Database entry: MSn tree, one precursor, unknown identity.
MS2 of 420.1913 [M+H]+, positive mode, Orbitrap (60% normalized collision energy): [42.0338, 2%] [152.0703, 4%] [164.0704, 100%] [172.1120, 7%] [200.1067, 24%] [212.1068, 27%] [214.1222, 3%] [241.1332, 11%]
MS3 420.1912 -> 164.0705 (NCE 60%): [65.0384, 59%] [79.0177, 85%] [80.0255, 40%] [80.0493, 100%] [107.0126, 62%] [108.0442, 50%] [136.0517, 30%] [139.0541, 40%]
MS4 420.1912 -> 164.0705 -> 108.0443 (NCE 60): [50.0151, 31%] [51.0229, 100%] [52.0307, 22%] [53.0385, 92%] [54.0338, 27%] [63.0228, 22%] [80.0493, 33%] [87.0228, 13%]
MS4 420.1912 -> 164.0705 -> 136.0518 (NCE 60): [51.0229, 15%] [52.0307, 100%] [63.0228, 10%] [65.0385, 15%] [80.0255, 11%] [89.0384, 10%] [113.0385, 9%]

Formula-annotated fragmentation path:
C24H26N3O4+ -(C15H16N2O2)-> C9H10NO2+ -(C3H4O)-> C6H6NO+
C24H26N3O4+ -(C15H16N2O2)-> C9H10NO2+ -(CH2N)-> C8H8O2+
{"formula": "C24H25N3O4", "smiles": "Cc1cc(C)c2[nH]c3c(c(=O)c2c1)CN(CC(=O)Nc1ccc2c(c1)OCCO2)CC3"}
